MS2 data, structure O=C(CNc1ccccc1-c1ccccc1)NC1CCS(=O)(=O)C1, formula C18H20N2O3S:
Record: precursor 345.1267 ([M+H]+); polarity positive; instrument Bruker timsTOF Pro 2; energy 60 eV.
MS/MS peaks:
> 115.0547 <7>
> 129.0700 <2>
> 141.0702 <5>
> 152.0624 <3>
> 153.0704 <5>
> 154.0741 <3>
> 155.0854 <5>
> 164.0625 <4>
> 165.0705 <100>
> 167.0736 <31>
> 180.0815 <45>
> 181.0884 <27>
> 182.0965 <25>
